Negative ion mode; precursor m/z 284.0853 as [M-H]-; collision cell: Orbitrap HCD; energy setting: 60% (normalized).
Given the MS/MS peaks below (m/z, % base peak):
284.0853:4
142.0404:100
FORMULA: C15H15N3OS
SMILES: c1ccc2c(-c3nc(C4CCOCC4)cs3)n[nH]c2c1
